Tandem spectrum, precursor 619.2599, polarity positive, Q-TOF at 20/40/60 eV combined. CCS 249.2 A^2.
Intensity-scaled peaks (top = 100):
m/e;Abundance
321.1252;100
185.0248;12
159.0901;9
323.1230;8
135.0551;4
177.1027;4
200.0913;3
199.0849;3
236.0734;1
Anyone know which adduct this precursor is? [2M+Na]+. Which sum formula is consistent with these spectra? C14H22N2O3S. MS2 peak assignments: 199.0849 C10H12N2NaO+, 185.0248 C6H10NaO3S+, 177.1027 C10H13N2O+, 159.0901 C8H12N2Na+, 135.0551 C7H7N2O+. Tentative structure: CC(C)CS(=O)(=O)CC(=O)n1ccccc1=NC(C)C.
